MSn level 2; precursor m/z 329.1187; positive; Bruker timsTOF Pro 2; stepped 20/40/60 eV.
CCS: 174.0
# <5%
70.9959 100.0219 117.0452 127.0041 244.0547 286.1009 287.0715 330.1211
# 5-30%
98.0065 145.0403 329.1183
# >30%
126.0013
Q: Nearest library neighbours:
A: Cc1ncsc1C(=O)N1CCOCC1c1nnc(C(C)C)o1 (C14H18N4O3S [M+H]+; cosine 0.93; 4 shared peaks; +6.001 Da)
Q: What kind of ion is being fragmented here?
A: [M+H]+
Q: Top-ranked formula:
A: C15H16N6OS
Q: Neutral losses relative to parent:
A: C3H6 (propene) to 287.0715
Q: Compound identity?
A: 4-methyl-N-{2-[1-(propan-2-yl)-1H-1,2,3,4-tetrazol-5-yl]phenyl}-1,3-thiazole-5-carboxamide
Q: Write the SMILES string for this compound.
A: Cc1ncsc1C(=O)Nc1ccccc1-c1nnnn1C(C)C
